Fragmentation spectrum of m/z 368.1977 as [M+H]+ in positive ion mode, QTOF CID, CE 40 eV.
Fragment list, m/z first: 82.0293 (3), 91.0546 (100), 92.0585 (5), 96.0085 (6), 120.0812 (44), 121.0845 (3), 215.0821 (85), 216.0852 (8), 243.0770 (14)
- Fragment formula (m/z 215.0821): C12H11N2O2+
- Characteristic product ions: 91.0546 = benzyl/tropylium
- What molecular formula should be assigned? C21H25N3O3
- Can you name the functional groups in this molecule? amide, benzene ring, pyrimidine
- Name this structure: 1-benzyl-3-[2-(2-cyclopropyl-3,3-dimethylazetidin-1-yl)-2-oxoethyl]-1,2,3,4-tetrahydropyrimidine-2,4-dione
- Structure, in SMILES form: CC1(C)CN(C(=O)Cn2c(=O)ccn(Cc3ccccc3)c2=O)C1C1CC1
